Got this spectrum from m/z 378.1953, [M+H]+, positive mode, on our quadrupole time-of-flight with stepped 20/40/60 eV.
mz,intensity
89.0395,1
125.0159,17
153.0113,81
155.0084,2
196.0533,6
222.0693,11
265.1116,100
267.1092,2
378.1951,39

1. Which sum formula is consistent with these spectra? C20H28ClN3O2
2. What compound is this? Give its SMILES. Cc1ccc(C(=O)N2CCN(C(C)C(=O)N3CCCCC3)CC2)cc1Cl
